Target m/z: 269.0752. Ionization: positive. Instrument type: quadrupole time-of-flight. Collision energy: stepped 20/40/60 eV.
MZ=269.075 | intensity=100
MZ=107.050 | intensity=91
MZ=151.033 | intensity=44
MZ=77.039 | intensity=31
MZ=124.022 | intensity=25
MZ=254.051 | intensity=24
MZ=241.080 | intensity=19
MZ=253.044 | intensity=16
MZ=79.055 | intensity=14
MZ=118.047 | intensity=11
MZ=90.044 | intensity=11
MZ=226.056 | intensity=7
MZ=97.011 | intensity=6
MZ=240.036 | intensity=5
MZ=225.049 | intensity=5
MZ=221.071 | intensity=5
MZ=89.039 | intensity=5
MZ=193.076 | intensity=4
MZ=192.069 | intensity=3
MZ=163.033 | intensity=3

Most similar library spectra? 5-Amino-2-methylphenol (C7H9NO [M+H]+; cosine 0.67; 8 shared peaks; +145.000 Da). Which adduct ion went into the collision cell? [M+H-CH3OH]+. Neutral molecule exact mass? 300.0932. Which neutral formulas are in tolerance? C16H16N2O2S (+3.0 ppm), C15H18ClFO3 (+4.3 ppm), C8H13ClN10O (-7.0 ppm), C9H13FN8OS (+8.1 ppm); 47 CHNOPSFCl formulas within 10 ppm. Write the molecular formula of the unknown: C16H16N2O2S. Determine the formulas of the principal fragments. 254.051 C14H10N2OS+; 253.044 C14H9N2OS+; 241.080 C14H13N2S+; 151.033 C7H7N2S+; 124.022 C6H6NS+; 107.050 C7H7O+; 79.055 C6H7+; 77.039 C6H5+. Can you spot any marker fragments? 77.039 = phenyl. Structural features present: amide, methoxy, nitrile, benzene ring, thiophene. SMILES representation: CCc1cc(C#N)c(NC(=O)C(OC)c2ccccc2)s1.
